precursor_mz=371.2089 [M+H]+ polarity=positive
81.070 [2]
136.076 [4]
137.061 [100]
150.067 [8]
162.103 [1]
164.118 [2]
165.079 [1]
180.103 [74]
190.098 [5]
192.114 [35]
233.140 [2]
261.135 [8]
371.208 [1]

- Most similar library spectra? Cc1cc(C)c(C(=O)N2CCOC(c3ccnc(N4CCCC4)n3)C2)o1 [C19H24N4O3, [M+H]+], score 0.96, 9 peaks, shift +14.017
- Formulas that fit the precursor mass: C11H28FN8O3P (+2.8 ppm), C20H26N4O3 (+3.1 ppm), C11H31N8O2PS (-3.3 ppm); 54 CHNOPSFCl formulas within 10 ppm
- What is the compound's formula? C20H26N4O3
- Tentative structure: CCc1oc(C(=O)N2CCOC(c3ccnc(N4CCCC4)n3)C2)cc1C
- MS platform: Bruker timsTOF Pro 2
- CE: 40 eV
- CCS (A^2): 195.3
